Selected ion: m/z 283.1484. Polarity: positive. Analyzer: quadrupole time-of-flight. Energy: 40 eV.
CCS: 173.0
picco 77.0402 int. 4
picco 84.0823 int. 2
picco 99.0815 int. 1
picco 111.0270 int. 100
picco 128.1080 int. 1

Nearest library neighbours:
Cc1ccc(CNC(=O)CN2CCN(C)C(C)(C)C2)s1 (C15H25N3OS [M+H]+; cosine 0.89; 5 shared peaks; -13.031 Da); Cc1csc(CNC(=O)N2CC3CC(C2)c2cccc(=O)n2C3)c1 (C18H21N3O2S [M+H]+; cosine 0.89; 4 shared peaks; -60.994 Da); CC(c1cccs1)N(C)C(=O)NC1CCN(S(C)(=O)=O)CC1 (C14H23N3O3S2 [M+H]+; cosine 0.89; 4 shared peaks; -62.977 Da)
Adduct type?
[M+H]+
Formula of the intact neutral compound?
C14H22N2O2S
For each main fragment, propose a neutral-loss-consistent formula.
111.0270 C6H7S+
Ring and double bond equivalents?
5
Write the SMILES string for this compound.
Cc1ccsc1CNC(=O)CNC1CCOCC1C
